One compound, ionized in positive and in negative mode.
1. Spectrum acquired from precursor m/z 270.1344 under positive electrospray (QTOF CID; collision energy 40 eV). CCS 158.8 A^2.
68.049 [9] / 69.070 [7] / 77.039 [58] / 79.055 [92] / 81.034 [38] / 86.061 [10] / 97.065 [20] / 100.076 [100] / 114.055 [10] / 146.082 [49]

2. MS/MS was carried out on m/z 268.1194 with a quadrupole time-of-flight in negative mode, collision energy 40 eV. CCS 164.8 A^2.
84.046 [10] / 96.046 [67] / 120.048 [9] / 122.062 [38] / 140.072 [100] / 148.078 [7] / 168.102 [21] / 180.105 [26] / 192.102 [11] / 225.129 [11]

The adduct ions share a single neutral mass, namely 269.1271 from 270.1344 as [M+H]+; 269.1267 from 268.1194 as [M-H]-.
{"formula": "C13H19NO5", "fragments": "from the [M+H]+ precursor, 146.082 C6H12NO3+; 100.076 C5H10NO+; 81.034 C5H5O+; 79.055 C6H7+; 77.039 C6H5+", "smiles": "C1N(C(=O)C2CC3CCC2O3)CCC1(OC)C(=O)O"}
